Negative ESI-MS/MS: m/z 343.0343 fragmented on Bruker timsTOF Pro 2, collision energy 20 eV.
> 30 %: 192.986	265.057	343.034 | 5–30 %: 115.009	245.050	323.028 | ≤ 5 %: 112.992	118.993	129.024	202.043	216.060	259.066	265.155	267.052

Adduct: [M-H]-
Formula: C12H13FN4O3S2
Groups: amide; aniline nitrogen; sulfonamide; benzene ring; aryl fluoride
Smiles: CC(C(=O)Nc1nnc(NS(C)(=O)=O)s1)c1ccccc1F
